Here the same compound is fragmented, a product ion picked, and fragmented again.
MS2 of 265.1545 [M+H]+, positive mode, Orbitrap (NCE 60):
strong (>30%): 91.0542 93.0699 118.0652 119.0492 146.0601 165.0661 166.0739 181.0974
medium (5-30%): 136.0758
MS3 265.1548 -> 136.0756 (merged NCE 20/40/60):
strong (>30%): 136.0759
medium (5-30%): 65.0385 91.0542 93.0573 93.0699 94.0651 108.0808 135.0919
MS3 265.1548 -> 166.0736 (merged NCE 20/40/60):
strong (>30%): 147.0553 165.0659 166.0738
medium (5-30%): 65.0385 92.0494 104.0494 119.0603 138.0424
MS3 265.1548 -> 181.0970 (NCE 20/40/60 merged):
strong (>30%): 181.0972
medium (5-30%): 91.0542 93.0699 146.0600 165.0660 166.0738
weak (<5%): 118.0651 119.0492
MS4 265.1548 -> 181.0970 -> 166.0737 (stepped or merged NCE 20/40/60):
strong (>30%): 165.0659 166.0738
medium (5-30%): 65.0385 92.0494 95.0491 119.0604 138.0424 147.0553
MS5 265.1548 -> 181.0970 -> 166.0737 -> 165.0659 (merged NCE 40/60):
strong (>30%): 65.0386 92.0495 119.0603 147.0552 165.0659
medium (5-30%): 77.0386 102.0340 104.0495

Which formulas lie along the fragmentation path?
C14H21N2O3+ -(C6H11NO2)-> C8H10NO+
C14H21N2O3+ -(C6H11O)-> C8H10N2O2+
C14H21N2O3+ -(C5H8O)-> C9H13N2O2+ -(CH3)-> C8H10N2O2+ -(H)-> C8H9N2O2+
FORMULA: C14H20N2O3
SMILES: CC(C)c1cc(C(=O)NC2(C)CCOC2)cc(=O)[nH]1
